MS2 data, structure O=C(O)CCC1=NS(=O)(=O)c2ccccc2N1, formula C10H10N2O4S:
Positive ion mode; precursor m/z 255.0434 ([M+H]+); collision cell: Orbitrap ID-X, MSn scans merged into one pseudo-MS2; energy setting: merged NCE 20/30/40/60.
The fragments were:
65.0385:5 77.0385:5 92.0493:10 104.0493:5 130.0650:9 131.0602:10 145.0759:7 194.9609:7 209.0380:8 237.0332:100 255.0435:6
